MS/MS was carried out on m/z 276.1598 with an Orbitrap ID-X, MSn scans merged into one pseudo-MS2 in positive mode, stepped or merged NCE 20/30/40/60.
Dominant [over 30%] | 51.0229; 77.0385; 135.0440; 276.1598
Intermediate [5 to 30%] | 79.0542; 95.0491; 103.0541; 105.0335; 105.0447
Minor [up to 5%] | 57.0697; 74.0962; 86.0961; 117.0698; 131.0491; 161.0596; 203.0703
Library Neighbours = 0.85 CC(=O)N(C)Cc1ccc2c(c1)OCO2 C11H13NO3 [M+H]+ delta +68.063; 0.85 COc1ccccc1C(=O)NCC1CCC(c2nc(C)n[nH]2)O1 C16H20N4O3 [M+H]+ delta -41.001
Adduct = [M+H]+
Formula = C16H21NO3
Diagnostic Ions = 135.0440 = methylenedioxybenzyl or methoxybenzoyl, 77.0385 = phenyl, 57.0697 = butyl cation
Rdbe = 7
Class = Benzodioxoles
Smiles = CC(C)CNC(=O)C=CCCc1ccc2c(c1)OCO2
Name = 4,5-Dihydropiperlonguminine
Main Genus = Piper
